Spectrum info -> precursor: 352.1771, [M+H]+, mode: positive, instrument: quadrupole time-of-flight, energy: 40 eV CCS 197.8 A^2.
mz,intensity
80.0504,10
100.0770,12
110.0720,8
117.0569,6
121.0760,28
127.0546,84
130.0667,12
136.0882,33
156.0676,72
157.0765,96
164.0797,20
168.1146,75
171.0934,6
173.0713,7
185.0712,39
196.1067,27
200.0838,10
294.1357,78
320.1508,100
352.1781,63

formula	C19H21N5O2
smiles	c1(C)nn(CCOC)c(C)c1NC(=O)c1cnnc(-c2ccccc2)c1
